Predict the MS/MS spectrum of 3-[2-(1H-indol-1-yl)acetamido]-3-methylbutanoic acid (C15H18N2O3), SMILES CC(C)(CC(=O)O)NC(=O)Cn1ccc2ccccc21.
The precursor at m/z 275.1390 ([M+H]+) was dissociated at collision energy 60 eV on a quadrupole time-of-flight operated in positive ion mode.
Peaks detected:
tall (>30%) at m/z 103.055,130.066 [C9H8N+].
medium (5-30%) at m/z 77.039 [C6H5+],128.050 [C9H6N+].
short (<5%) at m/z 102.047.
Collision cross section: 163.8
